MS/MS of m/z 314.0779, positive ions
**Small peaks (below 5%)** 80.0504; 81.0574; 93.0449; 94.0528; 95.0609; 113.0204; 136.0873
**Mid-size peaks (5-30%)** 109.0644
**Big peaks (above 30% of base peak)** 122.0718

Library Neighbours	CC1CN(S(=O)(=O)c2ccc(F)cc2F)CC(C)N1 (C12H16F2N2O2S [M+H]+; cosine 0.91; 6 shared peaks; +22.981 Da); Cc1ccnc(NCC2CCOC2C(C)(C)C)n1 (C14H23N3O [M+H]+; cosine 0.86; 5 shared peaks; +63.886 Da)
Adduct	[M+H]+
Formula	C13H13F2N3O2S
Fragments	122.0718 C6H8N3+
Smiles	c1cc(C)nnc1N(CC)S(=O)(=O)c1ccc(F)c(F)c1
Name	N-ethyl-3,4-difluoro-N-(6-methylpyridazin-3-yl)benzene-1-sulfonamide
Instrument	Bruker timsTOF Pro 2
Collision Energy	40 eV
Ccs	164.8
